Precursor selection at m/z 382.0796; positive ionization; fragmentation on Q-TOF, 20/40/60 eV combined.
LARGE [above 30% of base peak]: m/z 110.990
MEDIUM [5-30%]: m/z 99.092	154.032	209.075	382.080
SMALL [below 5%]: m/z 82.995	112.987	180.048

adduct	[M+H]+
neutral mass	381.0714
candidate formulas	C25H13ClFN (+0.7 ppm), C17H17ClFN3O2S (+2.4 ppm), C13H23Cl2F2NO3S (-5.4 ppm), C12H9F2N9O4 (-5.9 ppm), C16H15NO10 (+7.2 ppm); 157 CHNOPSFCl formulas within 10 ppm
formula	C17H17ClFN3O2S
smiles	O=C(CN1CCN(C(=O)c2cccs2)CC1)Nc1cc(Cl)ccc1F
